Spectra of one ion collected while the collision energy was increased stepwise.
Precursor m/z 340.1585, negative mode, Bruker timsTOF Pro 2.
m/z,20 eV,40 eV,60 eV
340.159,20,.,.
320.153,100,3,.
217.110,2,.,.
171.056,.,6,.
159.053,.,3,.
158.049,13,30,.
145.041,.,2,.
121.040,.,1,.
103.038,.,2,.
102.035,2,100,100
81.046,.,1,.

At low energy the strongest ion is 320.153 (C18H18N5O-), but at high energy 102.035 (C7H4N-) outgrows it.
1. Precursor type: [M-H]-
2. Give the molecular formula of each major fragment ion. 320.153 C18H18N5O-; 102.035 C7H4N-
3. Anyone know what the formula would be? C18H20FN5O
4. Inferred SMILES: Cn1nccc1CN1CC(F)CC1CNC(=O)c1ccc(C#N)cc1
5. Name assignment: 4-cyano-N-{[(2S,4S)-4-fluoro-1-[(1-methyl-1H-pyrazol-5-yl)methyl]pyrrolidin-2-yl]methyl}benzamide
